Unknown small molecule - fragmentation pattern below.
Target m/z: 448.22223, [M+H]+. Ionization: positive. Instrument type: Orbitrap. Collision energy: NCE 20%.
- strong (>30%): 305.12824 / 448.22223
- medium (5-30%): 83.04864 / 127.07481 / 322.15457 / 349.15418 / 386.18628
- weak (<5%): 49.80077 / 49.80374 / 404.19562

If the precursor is [M+H]+, then M = 448.22223 - 1.0073 = 447.2150 Da.
Of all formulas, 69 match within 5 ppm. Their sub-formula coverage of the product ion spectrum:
C18H33N5O6S -0.5 ppm, 97%
C16H27F2N9O4 -1.0 ppm, 97%
C26H29N3O4 -1.9 ppm, 97%
Result: C26H29N3O4 (-1.9 ppm, RDBE 14). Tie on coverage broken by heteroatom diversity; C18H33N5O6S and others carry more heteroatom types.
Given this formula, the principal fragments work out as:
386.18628 C24H24N3O2+, loss of C2H6O2
322.15457 C19H20N3O2+, loss of C7H10O2
305.12824 C19H17N2O2+, loss of C7H13NO2
127.07481 C7H11O2+, loss of C19H19N3O2
83.04864 C5H7O+, loss of C21H23N3O3
Compound: 3-(4-{1,4-DIOXA-8-AZASPIRO[4.5]DECANE-8-CARBONYL}PHENYL)-1-(2-METHYLPROPYL)-1,2-DIHYDROQUINOXALIN-2-ONE. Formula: C26H29N3O4. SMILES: CC(C)Cn1c(=O)c(-c2ccc(C(=O)N3CCC4(CC3)OCCO4)cc2)nc2ccccc21.
Any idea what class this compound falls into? Organoheterocyclic compounds > Piperidines
